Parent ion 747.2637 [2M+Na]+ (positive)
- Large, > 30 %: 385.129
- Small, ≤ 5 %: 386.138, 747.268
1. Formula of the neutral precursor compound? C20H18N4O3
2. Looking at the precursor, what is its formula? C40H36N8NaO6+
3. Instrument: Bruker timsTOF Pro 2
4. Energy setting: 20 eV
5. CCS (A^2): 259.5
